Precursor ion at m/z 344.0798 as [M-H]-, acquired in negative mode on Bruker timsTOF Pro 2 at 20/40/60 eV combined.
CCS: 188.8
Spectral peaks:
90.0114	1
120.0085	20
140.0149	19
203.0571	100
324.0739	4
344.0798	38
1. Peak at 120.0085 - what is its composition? C6H2NO2-
2. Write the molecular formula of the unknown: C15H12FN5O4
3. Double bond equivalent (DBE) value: 12
4. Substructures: amide; nitro; benzene ring; furan; aryl fluoride
5. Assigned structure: c1coc(-c2nnc(CCNC(=O)c3ccc([N+](=O)[O-])cc3F)[nH]2)c1
6. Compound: 2-fluoro-N-{2-[5-(furan-2-yl)-4H-1,2,4-triazol-3-yl]ethyl}-4-nitrobenzamide
